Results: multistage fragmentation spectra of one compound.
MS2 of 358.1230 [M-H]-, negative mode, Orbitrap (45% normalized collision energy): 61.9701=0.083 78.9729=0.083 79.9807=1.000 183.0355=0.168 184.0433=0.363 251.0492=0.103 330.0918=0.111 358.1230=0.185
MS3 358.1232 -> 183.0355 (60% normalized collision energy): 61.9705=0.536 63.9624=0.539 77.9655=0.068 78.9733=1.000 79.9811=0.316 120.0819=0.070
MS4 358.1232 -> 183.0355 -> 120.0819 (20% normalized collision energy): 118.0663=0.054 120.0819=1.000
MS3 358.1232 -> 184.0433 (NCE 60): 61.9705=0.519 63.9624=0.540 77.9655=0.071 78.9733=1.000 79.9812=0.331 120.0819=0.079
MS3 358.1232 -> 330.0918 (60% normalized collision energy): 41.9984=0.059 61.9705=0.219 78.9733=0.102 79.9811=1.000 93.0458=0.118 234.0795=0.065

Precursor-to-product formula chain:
C18H20N3O3S- -(C10H11N2O)-> C8H9NO2S-
C18H20N3O3S- -(C10H10N2O)-> C8H10NO2S-
C18H20N3O3S- -(C2H4)-> C16H16N3O3S-
Give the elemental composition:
C18H21N3O3S
Putative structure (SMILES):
Cc1cc(S(N)(=O)=O)cc(C(=O)N2CCCC2c2ccncc2)c1C
